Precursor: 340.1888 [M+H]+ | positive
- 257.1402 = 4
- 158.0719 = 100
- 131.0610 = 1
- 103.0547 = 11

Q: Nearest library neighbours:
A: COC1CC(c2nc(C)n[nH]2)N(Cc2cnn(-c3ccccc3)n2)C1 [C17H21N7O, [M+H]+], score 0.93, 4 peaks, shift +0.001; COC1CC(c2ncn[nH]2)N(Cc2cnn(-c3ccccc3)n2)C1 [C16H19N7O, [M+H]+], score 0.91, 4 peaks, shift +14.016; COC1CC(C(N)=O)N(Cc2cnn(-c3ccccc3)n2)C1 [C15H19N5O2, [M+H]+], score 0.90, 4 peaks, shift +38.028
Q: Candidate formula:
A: C17H21N7O
Q: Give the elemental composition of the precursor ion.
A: C17H22N7O+
Q: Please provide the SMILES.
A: n1(-c2ccccc2)ncc(CN2CC(OC)CC2c2nncn2C)n1
Q: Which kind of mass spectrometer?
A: Bruker timsTOF Pro 2
Q: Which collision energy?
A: 40 eV
Q: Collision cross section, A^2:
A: 179.1
